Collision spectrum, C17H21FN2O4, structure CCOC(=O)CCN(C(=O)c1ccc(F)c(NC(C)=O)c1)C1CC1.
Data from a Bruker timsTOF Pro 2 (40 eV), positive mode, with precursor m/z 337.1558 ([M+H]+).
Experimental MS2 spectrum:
BIG PEAKS [above 30% of base peak]: 180.0460 [C9H7FNO2+]
MID-SIZE PEAKS [5-30%]: 110.0402 [C6H5FN+] / 138.0354 [C7H5FNO+] / 152.0510 [C8H7FNO+]
SMALL PEAKS [below 5%]: 90.0339 [C6H4N+] / 139.0279 / 160.0407
Ion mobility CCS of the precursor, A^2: 178.3
